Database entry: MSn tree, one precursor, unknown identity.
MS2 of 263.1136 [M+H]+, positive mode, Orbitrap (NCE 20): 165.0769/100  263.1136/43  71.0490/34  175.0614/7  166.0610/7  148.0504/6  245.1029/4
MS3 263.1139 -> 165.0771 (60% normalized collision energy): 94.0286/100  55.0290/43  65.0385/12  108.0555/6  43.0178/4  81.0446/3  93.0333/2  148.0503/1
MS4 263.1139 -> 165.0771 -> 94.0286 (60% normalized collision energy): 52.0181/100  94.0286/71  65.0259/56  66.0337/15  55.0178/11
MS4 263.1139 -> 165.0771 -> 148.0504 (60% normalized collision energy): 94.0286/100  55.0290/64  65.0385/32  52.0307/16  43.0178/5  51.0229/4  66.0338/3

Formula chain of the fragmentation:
C12H15N4O3+ -(C5H6O2)-> C7H9N4O+ -(C2H5N3)-> C5H4NO+
C12H15N4O3+ -(C5H6O2)-> C7H9N4O+ -(H3N)-> C7H6N3O+
Formula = C12H14N4O3
Smiles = O=C(NCc1nc(-c2ccco2)n[nH]1)C1CCCO1
